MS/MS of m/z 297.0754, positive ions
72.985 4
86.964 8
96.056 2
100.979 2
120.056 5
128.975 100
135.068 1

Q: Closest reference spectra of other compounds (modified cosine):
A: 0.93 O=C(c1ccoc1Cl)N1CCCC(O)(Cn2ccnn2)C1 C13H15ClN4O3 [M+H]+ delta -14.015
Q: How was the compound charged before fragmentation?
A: [M+H]+
Q: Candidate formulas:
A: C12H13ClN4O3 (+1.7 ppm), C14H13FO6 (-5.0 ppm), C7H13ClF4N4O2 (+6.1 ppm); 58 CHNOPSFCl formulas within 10 ppm
Q: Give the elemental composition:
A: C12H13ClN4O3
Q: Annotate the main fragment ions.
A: 128.975 C5H2ClO2+, 120.056 C6H6N3+, 72.985 C3H2Cl+
Q: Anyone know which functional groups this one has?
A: amide, methoxy, pyrrolidine, furan, aryl chloride
Q: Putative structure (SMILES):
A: COC1CC(c2ncn[nH]2)N(C(=O)c2ccoc2Cl)C1
Q: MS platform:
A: Bruker timsTOF Pro 2
Q: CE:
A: 40 eV
Q: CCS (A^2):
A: 161.1
